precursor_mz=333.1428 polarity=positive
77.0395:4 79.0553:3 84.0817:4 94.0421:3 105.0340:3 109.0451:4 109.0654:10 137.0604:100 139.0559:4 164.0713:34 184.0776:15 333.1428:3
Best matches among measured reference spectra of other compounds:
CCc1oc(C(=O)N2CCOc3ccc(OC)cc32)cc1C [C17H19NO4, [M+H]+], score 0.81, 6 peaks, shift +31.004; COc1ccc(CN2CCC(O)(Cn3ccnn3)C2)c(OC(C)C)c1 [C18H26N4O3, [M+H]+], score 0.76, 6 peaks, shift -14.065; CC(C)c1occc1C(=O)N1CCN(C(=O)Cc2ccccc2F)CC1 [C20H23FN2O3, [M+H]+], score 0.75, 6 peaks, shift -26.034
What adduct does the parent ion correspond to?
[M+H]+
How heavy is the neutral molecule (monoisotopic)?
332.1348
Which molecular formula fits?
C15H19F3N2O3
Structure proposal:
O(C)c1ccc(OC(F)F)c(CNC(=O)NC2CCCC2F)c1
Instrument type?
Bruker timsTOF Pro 2
Energy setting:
stepped 20/40/60 eV
CCS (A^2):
172.4
